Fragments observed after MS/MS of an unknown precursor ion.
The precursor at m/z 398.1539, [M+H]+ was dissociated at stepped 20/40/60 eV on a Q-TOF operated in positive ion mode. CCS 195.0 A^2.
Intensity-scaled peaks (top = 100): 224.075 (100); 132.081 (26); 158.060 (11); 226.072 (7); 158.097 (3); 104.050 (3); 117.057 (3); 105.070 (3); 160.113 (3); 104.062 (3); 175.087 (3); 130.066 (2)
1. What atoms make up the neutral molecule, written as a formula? C21H23N3O3S
2. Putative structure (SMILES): c1cccc2[nH]c(C)c(C(=O)NC(C)c3ccc(N4CCCS4(=O)=O)cc3)c12
3. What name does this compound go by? N-{1-[4-(1,1-dioxo-1lambda6,2-thiazolidin-2-yl)phenyl]ethyl}-2-methyl-1H-indole-3-carboxamide
